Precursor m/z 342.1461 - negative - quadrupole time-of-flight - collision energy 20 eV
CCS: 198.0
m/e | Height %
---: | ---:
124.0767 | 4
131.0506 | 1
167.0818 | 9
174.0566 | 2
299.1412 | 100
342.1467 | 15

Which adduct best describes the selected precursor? [M-H]-. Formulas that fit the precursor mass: C18H21N3O4 (+0.5 ppm), C17H26ClNO4 (-4.8 ppm), C9H20F3N9S (+5.6 ppm), C11H26N3O7P (+7.4 ppm); 51 CHNOPSFCl formulas within 10 ppm. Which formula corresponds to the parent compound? C18H21N3O4. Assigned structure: Cc1cccc2cc(C(=O)NC3CCC(C(=O)NC(N)=O)CC3)oc12.
